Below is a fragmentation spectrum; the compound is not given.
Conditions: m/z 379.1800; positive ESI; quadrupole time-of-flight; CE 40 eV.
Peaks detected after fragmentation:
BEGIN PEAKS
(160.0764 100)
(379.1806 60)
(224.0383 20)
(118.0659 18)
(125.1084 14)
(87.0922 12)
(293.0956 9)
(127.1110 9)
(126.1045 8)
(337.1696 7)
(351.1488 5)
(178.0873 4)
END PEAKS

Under [M+H]+, neutral M equals 379.1800 - 1.0073 = 378.1727 Da.
Formula: C18H26N4O3S, +0.4 ppm, RDBE 8 (one of 83 candidates at 10 ppm).
Fragments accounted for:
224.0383 C10H10NO3S+, loss of C8H17N3
160.0764 C10H10NO+, loss of C8H17N3O2S
125.1084 C7H13N2+, loss of C11H14N2O3S
118.0659 C8H8N+, loss of C10H19N3O3S
87.0922 C4H11N2+, loss of C14H16N2O3S
The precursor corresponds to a C18H26N4O3S species with structure CC(=O)N1CCc2ccc(S(=O)(=O)N3CCC(N4CCNCC4)C3)cc21.
